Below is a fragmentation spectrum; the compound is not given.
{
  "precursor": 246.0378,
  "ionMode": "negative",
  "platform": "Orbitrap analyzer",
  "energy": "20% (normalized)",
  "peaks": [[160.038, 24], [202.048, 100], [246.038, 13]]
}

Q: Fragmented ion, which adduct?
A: [M-H]-
Q: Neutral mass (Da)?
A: 247.0456
Q: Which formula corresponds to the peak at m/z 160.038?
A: C7H5F3N-
Q: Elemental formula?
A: C10H8F3NO3
Q: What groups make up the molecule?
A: carboxylic acid, amide, benzene ring, trifluoromethyl
Q: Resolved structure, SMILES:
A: CC(=O)Nc1cc(C(=O)O)cc(C(F)(F)F)c1
